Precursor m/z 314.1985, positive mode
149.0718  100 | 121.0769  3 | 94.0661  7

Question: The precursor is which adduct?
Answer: [M+H]+
Question: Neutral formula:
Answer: C17H23N5O
Question: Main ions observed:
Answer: 149.0718 C8H9N2O+; 94.0661 C6H8N+
Question: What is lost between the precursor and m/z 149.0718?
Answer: C9H15N3
Question: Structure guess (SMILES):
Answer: CN(C)c1ccc(C(=O)N2CCCC(c3nccn3C)C2)cn1
Question: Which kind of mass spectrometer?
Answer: Bruker timsTOF Pro 2
Question: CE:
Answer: 40 eV
Question: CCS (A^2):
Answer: 177.5
